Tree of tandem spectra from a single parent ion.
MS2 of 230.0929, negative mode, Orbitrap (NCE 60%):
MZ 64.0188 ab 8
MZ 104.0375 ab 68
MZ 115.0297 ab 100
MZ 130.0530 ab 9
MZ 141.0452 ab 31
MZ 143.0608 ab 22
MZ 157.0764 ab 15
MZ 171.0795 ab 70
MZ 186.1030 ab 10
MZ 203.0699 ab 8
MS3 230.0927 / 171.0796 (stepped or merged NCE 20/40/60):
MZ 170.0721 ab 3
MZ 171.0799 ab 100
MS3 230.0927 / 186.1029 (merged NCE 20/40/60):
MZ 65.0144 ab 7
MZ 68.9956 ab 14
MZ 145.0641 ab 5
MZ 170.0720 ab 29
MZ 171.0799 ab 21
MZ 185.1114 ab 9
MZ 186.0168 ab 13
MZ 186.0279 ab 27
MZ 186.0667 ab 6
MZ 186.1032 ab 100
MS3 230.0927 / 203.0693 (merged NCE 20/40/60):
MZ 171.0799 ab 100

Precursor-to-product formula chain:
C12H12N3O2-, minus C2H3O2 gives C10H9N3-
C12H12N3O2-, minus CO2 gives C11H12N3-
C12H12N3O2-, minus C2H3 gives C10H9N3O2-
1. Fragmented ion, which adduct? [M-H]-
2. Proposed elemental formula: C12H13N3O2
3. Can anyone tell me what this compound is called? 6-cyclopropyl-1,3-dimethyl-1H-pyrazolo[3,4-b]pyridine-4-carboxylic acid
4. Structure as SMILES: C(=O)(O)c1cc(C2CC2)nc2c1c(C)nn2C
